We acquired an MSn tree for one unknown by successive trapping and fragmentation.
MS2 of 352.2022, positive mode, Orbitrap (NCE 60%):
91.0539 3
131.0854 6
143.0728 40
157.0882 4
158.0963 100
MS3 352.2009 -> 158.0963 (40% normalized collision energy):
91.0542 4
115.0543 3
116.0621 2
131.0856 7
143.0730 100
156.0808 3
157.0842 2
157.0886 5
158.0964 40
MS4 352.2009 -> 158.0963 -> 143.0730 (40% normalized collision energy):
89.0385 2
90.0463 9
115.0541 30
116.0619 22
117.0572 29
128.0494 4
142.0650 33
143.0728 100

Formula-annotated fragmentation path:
C21H26N3O2+ -(C10H14N2O2)-> C11H12N+ -(CH3)-> C10H9N+
PRECURSOR_TYPE: [M+H]+
Provide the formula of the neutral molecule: C21H25N3O2
Proposed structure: C(Cc1c[nH]c2c(C)cccc12)N1C(=O)C2CC3CCCCC3N2C1=O
